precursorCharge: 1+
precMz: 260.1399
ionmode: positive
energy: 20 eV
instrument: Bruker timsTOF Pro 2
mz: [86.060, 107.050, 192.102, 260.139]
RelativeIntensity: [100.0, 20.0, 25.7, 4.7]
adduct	[M+H]+
formula	C14H17N3O2
smiles	C(=O)(CCCn1ccnc1)NCc1ccc(O)cc1
